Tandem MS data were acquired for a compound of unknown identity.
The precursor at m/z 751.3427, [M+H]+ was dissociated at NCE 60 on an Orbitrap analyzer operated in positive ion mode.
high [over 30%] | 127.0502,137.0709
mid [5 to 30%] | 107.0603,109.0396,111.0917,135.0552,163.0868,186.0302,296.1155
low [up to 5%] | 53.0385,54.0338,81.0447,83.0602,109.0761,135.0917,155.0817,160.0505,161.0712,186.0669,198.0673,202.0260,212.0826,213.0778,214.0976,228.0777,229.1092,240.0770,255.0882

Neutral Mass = 750.3350
Formula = C37H42N12O6
Groups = amide; alcohol; benzene ring; imidazole; pyrazole
Smiles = CCn1nc(C)cc1C(=O)Nc1nc2cc(C(N)=O)ccc2n1CC=CCn1c(NC(=O)c2cc(C)nn2CC)nc2cc(C(N)=O)cc(OCCCO)c21
Name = STING agonist-3
